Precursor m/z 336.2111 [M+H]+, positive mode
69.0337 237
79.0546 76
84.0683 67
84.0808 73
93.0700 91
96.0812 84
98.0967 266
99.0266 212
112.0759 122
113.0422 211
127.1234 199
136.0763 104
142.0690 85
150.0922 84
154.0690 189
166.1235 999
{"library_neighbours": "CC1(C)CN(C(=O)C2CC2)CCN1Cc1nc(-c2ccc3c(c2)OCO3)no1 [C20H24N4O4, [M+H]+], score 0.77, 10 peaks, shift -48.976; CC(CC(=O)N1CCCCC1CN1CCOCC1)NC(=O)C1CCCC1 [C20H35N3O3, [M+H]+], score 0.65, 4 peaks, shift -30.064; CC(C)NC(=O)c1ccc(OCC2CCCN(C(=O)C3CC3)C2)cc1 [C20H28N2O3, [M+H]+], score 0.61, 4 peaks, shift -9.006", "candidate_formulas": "C18H29N3OS (+2.1 ppm), C17H31ClFNO2 (+3.2 ppm), C14H29N3O6 (-5.4 ppm), C18H26FN3O2 (+8.7 ppm), C15H25N7O2 (-9.4 ppm); 21 CHNOPSFCl formulas within 10 ppm", "formula": "C18H29N3OS", "groups": "amide, tertiary amine, piperazine, thiazole", "smiles": "CC(C)(C)c1csc(CN2CCN(C(=O)C3CC3)CC2(C)C)n1", "name": "1-[(4-tert-butyl-1,3-thiazol-2-yl)methyl]-4-cyclopropanecarbonyl-2,2-dimethylpiperazine", "instrument": "Bruker timsTOF Pro 2", "collision_energy": "60 eV", "ccs": "185.0"}
